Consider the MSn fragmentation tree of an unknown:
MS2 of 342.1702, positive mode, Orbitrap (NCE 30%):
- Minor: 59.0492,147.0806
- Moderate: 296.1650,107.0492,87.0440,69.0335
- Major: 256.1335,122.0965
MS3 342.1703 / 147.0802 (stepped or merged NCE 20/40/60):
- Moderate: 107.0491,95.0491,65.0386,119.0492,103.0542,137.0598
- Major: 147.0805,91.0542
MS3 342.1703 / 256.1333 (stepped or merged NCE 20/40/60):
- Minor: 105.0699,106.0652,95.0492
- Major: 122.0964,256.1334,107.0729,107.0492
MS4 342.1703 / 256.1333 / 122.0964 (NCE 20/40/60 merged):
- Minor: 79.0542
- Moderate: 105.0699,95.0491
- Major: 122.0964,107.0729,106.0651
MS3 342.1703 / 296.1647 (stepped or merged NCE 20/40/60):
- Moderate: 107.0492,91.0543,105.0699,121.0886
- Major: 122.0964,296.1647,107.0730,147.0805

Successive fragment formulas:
C20H24NO4+, minus C10H13NO3 gives C10H11O+
C20H24NO4+, minus C4H6O2 gives C16H18NO2+, minus C8H6O2 gives C8H12N+
C20H24NO4+, minus CH2O2 gives C19H22NO2+
{"adduct": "[M+H]+", "formula": "C20H23NO4", "name": "Efaproxiral", "smiles": "Cc1cc(C)cc(NC(=O)Cc2ccc(OC(C)(C)C(=O)O)cc2)c1"}
